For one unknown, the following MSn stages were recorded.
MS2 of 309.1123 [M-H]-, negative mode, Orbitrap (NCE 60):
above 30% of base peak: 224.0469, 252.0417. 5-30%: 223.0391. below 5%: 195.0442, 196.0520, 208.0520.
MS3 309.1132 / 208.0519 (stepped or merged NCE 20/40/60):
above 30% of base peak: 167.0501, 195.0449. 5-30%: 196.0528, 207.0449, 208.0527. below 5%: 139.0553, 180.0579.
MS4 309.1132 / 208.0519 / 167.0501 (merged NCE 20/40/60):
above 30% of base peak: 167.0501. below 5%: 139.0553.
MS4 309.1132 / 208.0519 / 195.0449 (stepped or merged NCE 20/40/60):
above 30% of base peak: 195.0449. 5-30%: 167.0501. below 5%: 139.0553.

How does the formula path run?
C19H17O4-, minus C5H9O2 gives C14H8O2-, minus C2HO gives C12H7O-
C19H17O4-, minus C5H9O2 gives C14H8O2-, minus CH gives C13H7O2-
{"formula": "C19H18O4", "smiles": "CCCCOc1ccc(-c2cc3ccc(O)cc3oc2=O)cc1"}
